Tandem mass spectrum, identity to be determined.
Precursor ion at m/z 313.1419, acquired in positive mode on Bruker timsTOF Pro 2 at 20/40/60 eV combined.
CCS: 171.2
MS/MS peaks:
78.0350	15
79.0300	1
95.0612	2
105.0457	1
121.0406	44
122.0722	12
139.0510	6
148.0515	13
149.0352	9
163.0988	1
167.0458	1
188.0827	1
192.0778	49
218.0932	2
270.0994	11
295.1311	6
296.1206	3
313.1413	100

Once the [M+H]+ adduct is accounted for, M = 313.1419 - 1.0073 = 312.1346 Da.
Accurate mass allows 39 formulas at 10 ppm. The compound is C15H16N6O2 (+3.7 ppm, 11 rings plus double bonds).
Explaining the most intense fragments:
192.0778 C9H10N3O2+, loss of C6H7N3
148.0515 C7H6N3O+, loss of C8H11N3O
122.0722 C6H8N3+, loss of C9H9N3O2
121.0406 C6H5N2O+, loss of C9H12N4O
78.0350 C5H4N+, loss of C10H13N5O2
Possible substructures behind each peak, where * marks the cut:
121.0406 *c1ccc(C(N)=O)cn1
78.0350 *c1ccc(*)nc1
Everything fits NC(=O)c1ccc(C(=O)N2CCN(c3cnccn3)CC2)nc1, a C15H16N6O2 molecule.
